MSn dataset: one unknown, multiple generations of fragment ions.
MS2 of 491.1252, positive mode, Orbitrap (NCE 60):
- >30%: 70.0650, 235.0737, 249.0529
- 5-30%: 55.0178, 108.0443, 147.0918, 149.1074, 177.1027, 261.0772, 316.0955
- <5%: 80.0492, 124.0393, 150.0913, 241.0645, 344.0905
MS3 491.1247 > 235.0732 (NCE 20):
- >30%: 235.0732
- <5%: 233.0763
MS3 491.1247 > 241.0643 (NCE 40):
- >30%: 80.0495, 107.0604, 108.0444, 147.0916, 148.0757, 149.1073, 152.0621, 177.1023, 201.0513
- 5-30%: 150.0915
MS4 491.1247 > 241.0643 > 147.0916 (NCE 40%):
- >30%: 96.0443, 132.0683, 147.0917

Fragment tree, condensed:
C24H22F3N2O4S+ -(C10H12N2O4S)-> C14H10F3+
C24H22F3N2O4S+ -(C14H9F3O)-> C10H13N2O3S+
Adduct	[M+H]+
Formula	C24H21F3N2O4S
Name	TBOPP
Smiles	O=C(Cn1cc(S(=O)(=O)N2CCCC2)ccc1=O)c1ccc(-c2cccc(C(F)(F)F)c2)cc1
